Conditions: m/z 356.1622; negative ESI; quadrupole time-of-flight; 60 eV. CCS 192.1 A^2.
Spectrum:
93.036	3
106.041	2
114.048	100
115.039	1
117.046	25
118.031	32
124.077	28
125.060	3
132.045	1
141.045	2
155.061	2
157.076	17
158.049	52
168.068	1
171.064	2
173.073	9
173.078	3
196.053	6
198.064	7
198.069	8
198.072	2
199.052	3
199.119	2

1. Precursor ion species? [M-H]-
2. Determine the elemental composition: C19H23N3O4
3. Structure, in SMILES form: COc1ccccc1-c1nn(C)cc1C(=O)NC1CCC(C(=O)O)CC1
4. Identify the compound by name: 4-[3-(2-methoxyphenyl)-1-methyl-1H-pyrazole-4-amido]cyclohexane-1-carboxylic acid
